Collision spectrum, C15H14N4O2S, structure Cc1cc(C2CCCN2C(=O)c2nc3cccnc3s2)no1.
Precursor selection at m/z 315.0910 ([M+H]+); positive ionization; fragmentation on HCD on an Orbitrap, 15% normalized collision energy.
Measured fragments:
Peak m/z:
136.076,179.082,181.007,232.054,315.091
INTENSITY:
5,11,9,100,99
ann:
C8H10NO+,C9H11N2O2+,-,C11H10N3OS+,C15H15N4O2S+
